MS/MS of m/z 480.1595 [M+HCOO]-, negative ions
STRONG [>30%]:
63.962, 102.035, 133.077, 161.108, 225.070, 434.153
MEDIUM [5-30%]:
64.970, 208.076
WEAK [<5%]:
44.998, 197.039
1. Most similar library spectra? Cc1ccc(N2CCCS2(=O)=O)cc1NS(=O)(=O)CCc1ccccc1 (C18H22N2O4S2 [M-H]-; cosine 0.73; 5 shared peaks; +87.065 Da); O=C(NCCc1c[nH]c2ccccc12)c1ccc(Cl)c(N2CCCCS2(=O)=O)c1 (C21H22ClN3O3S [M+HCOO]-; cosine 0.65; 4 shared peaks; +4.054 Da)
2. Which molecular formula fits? C24H25N3O3S
3. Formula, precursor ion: C25H26N3O5S-
4. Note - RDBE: 14
5. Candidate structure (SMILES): Cc1ccc(N2CCCS2(=O)=O)cc1NC(=O)NC(c1ccccc1)c1ccccc1
6. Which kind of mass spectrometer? Orbitrap ID-X, MSn scans merged into one pseudo-MS2
7. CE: NCE 15/20/40/60 merged
